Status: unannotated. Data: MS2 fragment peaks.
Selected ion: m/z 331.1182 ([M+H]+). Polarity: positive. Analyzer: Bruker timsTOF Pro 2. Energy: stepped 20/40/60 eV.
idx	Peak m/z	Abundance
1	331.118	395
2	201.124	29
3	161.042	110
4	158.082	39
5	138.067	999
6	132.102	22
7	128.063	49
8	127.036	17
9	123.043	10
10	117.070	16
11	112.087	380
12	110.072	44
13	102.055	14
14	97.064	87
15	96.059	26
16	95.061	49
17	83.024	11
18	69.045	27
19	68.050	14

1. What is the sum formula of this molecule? C14H14F4N4O
2. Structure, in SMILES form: Cc1cc(NC(=O)NC(c2ccc(F)cc2)C(F)(F)F)n(C)n1
